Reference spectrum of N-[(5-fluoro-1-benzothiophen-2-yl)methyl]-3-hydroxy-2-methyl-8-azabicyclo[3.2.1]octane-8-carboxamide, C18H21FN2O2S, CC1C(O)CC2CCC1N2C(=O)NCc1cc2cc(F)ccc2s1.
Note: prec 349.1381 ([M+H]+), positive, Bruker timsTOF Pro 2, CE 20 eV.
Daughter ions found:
strong (>30%): 124.113 [C8H14N+] 165.018 [C9H6FS+] 168.103 [C9H14NO2+] 349.139 [C18H22FN2O2S+]
medium (5-30%): 142.123 [C8H16NO+] 150.092 331.129 [C18H20FN2OS+]
Ion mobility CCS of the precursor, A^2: 183.5
